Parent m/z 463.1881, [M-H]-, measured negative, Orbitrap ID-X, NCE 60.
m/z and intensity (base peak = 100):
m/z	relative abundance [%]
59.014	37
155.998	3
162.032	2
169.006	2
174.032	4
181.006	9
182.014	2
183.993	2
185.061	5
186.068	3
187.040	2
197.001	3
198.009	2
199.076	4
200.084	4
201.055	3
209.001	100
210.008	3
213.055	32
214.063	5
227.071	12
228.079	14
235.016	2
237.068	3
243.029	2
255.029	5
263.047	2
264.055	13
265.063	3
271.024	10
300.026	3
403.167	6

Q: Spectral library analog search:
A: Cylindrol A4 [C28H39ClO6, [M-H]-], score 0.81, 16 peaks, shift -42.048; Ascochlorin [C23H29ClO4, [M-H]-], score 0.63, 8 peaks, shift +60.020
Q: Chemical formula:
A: C25H33ClO6
Q: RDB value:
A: 9
Q: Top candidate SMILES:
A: CC(=O)OC(CC1(C)C(C)CCC(=O)C1C)C(C)=CCc1c(O)c(Cl)c(C)c(C=O)c1O
